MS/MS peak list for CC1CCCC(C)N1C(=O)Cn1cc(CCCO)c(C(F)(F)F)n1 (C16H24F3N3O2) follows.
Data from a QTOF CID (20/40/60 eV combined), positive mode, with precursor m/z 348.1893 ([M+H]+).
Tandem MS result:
dominant, 30-100%: 348.1901
intermediate, 5-30%: 178.0595 189.0641 192.0773 206.0541 207.0748 252.0960 278.1119
minor, 0-5%: 97.1021 112.1129 141.0265 161.0346 163.0482 234.0854 308.1778 330.1790
CCS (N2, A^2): 183.5
